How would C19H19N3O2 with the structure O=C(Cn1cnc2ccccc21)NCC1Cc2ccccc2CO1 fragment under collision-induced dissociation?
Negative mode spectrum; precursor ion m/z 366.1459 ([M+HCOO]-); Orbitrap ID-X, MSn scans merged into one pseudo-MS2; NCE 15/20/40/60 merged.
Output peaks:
320.1404:100[C19H18N3O2-] 198.0672:11[C11H8N3O-] 131.0614:60[C8H7N2-] 129.0458:12[C8H5N2-] 117.0458:72[C7H5N2-] 102.0349:8[C7H4N-] 44.9977:38 41.9983:29[CNO-]
